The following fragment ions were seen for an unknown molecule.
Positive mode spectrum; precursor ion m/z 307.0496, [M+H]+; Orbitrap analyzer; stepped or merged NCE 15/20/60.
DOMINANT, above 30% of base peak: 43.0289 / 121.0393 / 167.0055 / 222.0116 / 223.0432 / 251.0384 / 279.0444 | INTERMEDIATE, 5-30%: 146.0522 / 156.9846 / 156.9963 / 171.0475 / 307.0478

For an [M+H]+ ion, the uncharged species has mass 307.0496 - 1.0073 = 306.0423 Da.
39 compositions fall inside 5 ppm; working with C12H8ClFN6O (-2.9 ppm; RDBE 11).
Consistent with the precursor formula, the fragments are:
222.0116 C11H6ClFNO+, loss of CH3N5
171.0475 C11H6FN+, loss of CH3ClN5O
167.0055 C9H5ClF+, loss of C3H4N6O
Candidate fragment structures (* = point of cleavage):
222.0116 *N=Cc1ccc(-c2ccc(F)c(Cl)c2)o1
Verdict: Clc1cc(-c2ccc(C=Nn3nnnc3N)o2)ccc1F (formula C12H8ClFN6O).
